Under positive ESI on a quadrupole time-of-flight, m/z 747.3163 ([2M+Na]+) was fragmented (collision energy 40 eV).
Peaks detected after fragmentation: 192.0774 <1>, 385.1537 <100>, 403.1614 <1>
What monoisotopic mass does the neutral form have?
362.1630
Anyone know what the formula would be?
C22H22N2O3
